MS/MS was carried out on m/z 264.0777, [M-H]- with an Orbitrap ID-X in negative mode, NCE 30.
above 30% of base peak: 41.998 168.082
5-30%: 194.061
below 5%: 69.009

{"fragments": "194.061 C13H8NO-; 168.082 C12H10N-; 69.009 C2HN2O-; 41.998 CNO-", "formula": "C15H11N3O2", "groups": "amide, nitrile, benzene ring", "smiles": "N#CC(=NO)C(=O)Nc1ccc(-c2ccccc2)cc1", "name": "DHODH-IN-11"}
